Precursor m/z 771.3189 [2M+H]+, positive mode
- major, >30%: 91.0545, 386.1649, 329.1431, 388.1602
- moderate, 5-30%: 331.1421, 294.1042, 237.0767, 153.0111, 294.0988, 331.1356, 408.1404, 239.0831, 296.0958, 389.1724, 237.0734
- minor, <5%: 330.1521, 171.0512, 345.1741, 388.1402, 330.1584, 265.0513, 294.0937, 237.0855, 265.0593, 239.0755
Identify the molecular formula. C21H24ClN3O2. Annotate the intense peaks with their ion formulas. 153.0111 C8H6ClO+; 91.0545 C7H7+. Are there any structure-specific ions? 91.0545 = benzyl/tropylium. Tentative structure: Cc1ccc(Cl)cc1C(=O)N1CCN(C(=O)N(C)Cc2ccccc2)CC1. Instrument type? Bruker timsTOF Pro 2. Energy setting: 40 eV. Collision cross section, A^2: 280.5.
